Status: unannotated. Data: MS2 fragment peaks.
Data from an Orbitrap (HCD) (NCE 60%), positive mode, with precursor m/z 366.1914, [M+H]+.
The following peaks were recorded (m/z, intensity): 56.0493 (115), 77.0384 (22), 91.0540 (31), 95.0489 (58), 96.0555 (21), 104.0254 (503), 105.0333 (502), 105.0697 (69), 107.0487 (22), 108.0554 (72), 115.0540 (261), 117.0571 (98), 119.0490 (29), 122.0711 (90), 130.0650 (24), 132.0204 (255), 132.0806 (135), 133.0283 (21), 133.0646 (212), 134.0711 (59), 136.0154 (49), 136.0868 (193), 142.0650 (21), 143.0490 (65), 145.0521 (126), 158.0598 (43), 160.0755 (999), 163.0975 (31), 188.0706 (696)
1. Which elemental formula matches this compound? C20H23N5O2
2. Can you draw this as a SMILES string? O=C(NC1CC1)c1ccc(C(=O)N2CCCN(c3cccnn3)CC2)cc1
